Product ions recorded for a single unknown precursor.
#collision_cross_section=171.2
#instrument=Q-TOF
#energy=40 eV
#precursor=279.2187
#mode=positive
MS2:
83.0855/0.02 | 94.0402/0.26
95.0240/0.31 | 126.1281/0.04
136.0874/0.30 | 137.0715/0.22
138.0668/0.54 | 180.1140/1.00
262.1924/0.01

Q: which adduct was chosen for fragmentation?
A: [M+H]+
Q: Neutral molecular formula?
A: C15H26N4O
Q: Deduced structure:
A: CC(C)n1ccc(C(=O)NCCN2CCCC2(C)C)n1
Q: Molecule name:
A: N-[2-(2,2-dimethylpyrrolidin-1-yl)ethyl]-1-(propan-2-yl)-1H-pyrazole-3-carboxamide
